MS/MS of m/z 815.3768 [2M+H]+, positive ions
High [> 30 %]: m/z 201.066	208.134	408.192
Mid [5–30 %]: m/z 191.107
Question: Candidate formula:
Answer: C23H25N3O4
Question: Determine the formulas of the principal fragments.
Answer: 408.192 C23H26N3O4+, 208.134 C12H18NO2+, 201.066 C11H9N2O2+
Question: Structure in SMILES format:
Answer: c1(OC)ccc(C2CCCN2C(=O)CCc2nc(=O)c3ccccc3[nH]2)cc1OC
Question: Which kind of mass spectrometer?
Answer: Bruker timsTOF Pro 2
Question: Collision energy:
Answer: 20/40/60 eV combined
Question: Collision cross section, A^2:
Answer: 270.6
